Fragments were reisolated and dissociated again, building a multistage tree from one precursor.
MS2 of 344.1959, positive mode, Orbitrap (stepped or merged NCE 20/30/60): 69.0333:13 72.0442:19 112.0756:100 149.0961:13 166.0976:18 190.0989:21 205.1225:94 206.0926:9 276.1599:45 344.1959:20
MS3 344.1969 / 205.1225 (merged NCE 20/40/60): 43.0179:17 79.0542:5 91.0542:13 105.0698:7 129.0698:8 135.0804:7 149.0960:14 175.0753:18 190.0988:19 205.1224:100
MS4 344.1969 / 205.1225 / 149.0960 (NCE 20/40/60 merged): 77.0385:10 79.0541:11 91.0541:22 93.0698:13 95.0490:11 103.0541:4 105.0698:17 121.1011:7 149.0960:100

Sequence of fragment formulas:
C19H26N3O3+, minus C6H9N3O gives C13H17O2+, minus C3H4O gives C10H13O+
Adduct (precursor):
[M+H]+
Write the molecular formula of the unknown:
C19H25N3O3
Predicted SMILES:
Cc1c(C)c2c(c(C)c1O)CCC(C)(C(=O)NCCn1cccn1)O2
